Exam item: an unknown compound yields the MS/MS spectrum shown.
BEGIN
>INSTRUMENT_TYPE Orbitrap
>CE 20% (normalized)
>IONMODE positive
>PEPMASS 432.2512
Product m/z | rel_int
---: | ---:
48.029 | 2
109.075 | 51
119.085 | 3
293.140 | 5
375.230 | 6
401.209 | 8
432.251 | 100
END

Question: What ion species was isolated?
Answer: [M+H]+
Question: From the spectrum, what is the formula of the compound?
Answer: C24H29N7O
Question: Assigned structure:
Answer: N(C)C(=O)c1ccc2c(c1)nc(-c1ccc(N(CC)CC)nc1)n2Cc1ccn(CC)n1
Question: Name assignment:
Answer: CBP/p300-IN-3
